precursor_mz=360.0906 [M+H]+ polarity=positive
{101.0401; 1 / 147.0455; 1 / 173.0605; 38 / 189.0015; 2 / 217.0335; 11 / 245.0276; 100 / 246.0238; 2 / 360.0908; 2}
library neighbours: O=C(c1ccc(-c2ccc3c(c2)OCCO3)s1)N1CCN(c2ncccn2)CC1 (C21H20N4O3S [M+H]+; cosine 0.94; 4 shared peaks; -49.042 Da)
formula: C18H17NO5S
name: 1-[5-(2,3-dihydro-1,4-benzodioxin-6-yl)thiophene-2-carbonyl]pyrrolidine-2-carboxylic acid
smiles: O=C(O)C1CCCN1C(=O)c1ccc(-c2ccc3c(c2)OCCO3)s1
instrument: Bruker timsTOF Pro 2
collision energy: 20/40/60 eV combined
ccs: 263.2
